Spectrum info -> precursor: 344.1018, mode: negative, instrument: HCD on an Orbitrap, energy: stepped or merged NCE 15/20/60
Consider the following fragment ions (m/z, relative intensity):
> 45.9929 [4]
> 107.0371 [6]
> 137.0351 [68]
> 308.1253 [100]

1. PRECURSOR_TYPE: [M+Cl]-
2. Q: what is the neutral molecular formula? C14H19N3O5
3. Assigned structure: O=C(CCN1CC(O)CC1CO)Nc1ccccc1[N+](=O)[O-]
